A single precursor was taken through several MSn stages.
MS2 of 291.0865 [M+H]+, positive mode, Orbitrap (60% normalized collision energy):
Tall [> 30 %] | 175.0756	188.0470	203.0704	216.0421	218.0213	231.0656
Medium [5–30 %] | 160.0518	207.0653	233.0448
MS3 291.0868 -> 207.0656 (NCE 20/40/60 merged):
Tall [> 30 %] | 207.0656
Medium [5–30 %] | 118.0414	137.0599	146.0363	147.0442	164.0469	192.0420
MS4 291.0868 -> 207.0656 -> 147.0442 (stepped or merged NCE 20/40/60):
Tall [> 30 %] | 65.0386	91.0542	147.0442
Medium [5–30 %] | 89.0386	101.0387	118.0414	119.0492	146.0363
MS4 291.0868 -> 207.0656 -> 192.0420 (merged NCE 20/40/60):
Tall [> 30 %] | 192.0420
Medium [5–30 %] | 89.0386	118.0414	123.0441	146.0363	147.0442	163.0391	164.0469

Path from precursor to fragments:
C15H15O6+ -(C4H4O2)-> C11H11O4+ -(C2H4O2)-> C9H7O2+
C15H15O6+ -(C4H4O2)-> C11H11O4+ -(CH3)-> C10H8O4+
State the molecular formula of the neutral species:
C15H14O6
Predicted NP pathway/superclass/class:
Polyketides; Naphthalenes; Naphthalenes and derivatives
Assigned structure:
COc1cc(O)cc2cc3c(c(O)c12)C(=O)CC(C)(O)O3
Library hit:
O8-Demethylfonsecin B
Taxonomic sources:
Aspergillus carbonarius, Aspergillus tubingensis and 2 more
